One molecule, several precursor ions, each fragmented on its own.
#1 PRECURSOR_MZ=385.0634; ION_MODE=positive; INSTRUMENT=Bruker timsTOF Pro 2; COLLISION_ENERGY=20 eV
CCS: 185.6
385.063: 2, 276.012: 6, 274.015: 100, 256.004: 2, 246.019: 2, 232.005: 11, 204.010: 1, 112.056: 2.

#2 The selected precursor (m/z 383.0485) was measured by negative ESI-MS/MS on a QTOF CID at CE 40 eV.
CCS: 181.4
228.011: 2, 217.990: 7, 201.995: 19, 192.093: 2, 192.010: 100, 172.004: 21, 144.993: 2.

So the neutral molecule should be 384.0561 from 385.0634 as [M+H]+, 384.0558 from 383.0485 as [M-H]-.
formula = C17H12F4N2O2S
fragments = from the [M-H]- precursor, 201.995 C8H3F3NS-; 192.010 C7H5F3NS-; 172.004 C7H4F2NS-
smiles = N(C(=O)CC1Sc2ccc(C(F)(F)F)cc2NC1=O)c1ccc(F)cc1
